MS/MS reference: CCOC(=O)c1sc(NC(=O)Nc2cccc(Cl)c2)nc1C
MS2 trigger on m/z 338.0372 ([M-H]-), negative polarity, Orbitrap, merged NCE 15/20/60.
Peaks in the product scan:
m/z 111.002 | 0.23; 138.996 | 0.13; 185.038 | 1.00; 338.036 | 0.08.
